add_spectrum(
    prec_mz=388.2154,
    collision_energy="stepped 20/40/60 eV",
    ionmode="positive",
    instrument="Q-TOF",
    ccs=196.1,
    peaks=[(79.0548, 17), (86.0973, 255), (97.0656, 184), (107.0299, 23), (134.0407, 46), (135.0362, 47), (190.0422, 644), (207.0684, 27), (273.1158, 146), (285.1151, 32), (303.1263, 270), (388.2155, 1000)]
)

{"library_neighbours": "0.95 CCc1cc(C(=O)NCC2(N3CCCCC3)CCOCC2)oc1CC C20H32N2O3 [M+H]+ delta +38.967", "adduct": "[M+H]+", "candidate_formulas": "C20H26FN5O2 (+2.8 ppm), C21H35Cl2NO (-3.7 ppm), C17H30ClF4N3 (+4.4 ppm), C16H32ClF2N3O3 (-4.9 ppm); 56 CHNOPSFCl formulas within 10 ppm", "formula": "C20H26FN5O2", "fragments": "303.1263 C15H16FN4O2+; 273.1158 C14H14FN4O+; 190.0422 C9H5FN3O+; 97.0656 C6H9O+; 86.0973 C5H12N+", "groups": "amide, tertiary amine, benzene ring, piperidine, aryl fluoride", "smiles": "c1nn(-c2ccc(F)cc2)nc1C(=O)NCC1(N2CCCCC2)CCOCC1"}
